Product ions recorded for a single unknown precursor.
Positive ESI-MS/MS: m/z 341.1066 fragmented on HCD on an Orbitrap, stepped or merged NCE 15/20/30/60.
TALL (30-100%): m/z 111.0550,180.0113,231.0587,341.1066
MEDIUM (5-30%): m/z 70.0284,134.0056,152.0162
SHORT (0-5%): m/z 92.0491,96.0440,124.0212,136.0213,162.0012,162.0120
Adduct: [M+H]+
Formula: C17H16N4O2S
Smiles: Cc1nccc(OC2CCN(C(=O)c3nc4ccccc4s3)C2)n1
